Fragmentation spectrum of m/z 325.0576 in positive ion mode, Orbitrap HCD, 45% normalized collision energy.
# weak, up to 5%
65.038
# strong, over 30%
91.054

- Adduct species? [M+H]+
- Monoisotopic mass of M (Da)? 324.0503
- Possible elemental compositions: C16H12N4S2 (0.0 ppm), C10H11F3N4O3S (-0.2 ppm), C8H14F2O11 (-0.3 ppm), C12H15ClF2N2O2S (-2.3 ppm), C15H8N4O5 (+2.6 ppm); 45 CHNOPSFCl formulas within 5 ppm
- What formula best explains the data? C16H12N4S2
- Functional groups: benzene ring, thiazole
- Can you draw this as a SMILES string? c1ccc(CNc2nc(-c3ccc4nsnc4c3)cs2)cc1
